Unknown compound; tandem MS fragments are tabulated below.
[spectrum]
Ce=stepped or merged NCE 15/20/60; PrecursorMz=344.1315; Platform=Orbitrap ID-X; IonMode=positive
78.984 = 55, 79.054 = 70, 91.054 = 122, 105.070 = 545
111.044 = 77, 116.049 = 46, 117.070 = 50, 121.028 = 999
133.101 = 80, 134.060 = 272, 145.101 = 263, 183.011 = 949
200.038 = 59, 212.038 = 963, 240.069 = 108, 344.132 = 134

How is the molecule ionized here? [M+H]+
Best-matching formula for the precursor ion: C19H22NO3S+
Fragment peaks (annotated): 212.038 C9H10NO3S+, 183.011 C8H7O3S+, 134.060 C8H8NO+
Which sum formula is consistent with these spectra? C19H21NO3S
Groups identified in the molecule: amide, benzene ring
Resolved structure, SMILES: CC1(C)CN(C(=O)c2ccc(S(C)(=O)=O)cc2)C1c1ccccc1
